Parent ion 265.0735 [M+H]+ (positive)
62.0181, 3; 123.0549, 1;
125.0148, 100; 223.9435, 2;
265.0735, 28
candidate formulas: C13H13ClN2O2 (-1.3 ppm), C10H16O6S (-2.0 ppm), C5H15Cl2FN6O (-2.3 ppm); 18 CHNOPSFCl formulas within 5 ppm
formula: C13H13ClN2O2
precursor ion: C13H14ClN2O2+
fragments: 125.0148 C7H6Cl+
smiles: Cc1nn(Cc2ccccc2Cl)c(C)c1C(=O)O
instrument: Orbitrap ID-X
collision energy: NCE 20%
